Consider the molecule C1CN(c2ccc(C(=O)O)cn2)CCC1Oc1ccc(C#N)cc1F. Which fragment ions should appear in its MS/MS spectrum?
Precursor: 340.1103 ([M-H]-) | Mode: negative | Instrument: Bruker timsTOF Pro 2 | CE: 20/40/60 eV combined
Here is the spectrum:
m/z: 116.0144 136.0204 159.0929 191.0827 296.1211 340.1108
I: 8 100 2 3 9 17
Collision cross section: 196.5
